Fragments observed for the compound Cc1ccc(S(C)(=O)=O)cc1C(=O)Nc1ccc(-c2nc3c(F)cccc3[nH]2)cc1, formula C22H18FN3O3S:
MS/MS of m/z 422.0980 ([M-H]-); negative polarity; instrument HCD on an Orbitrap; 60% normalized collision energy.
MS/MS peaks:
343.1122:11[C21H14FN3O-] 300.1062:15 252.0573:100 226.0779:6[C13H9FN3-] 225.0701:47 209.0513:9[C13H6FN2-] 78.9854:65[CH3O2S-] 63.9619:15[O2S-]
